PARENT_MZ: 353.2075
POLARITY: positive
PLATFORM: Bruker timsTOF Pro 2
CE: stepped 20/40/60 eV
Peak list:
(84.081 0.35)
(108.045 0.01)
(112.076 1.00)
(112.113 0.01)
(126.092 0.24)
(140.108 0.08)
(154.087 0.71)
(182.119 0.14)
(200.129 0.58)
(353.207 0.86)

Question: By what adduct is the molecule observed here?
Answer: [M+H]+
Question: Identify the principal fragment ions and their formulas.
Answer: 200.129 C10H18NO3+; 154.087 C8H12NO2+; 112.076 C6H10NO+
Question: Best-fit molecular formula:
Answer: C18H28N2O5
Question: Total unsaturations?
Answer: 6
Question: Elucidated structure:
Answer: COC(=O)C1CC2C(CCC(C)N2C(=O)C2CCCN(C(C)=O)C2)O1
